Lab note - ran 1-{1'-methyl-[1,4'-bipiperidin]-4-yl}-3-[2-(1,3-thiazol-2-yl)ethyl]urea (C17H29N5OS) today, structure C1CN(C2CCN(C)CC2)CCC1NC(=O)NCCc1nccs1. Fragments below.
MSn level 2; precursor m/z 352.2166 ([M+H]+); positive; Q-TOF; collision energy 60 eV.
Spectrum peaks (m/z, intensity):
big peaks [30-100%]: 98.0973 [C6H12N+]
mid-size peaks [5-30%]: 70.0661 [C4H8N+], 83.0744 [C5H9N+], 96.0818 [C6H10N+], 100.0221 [C4H6NS+], 112.0222 [C5H6NS+]
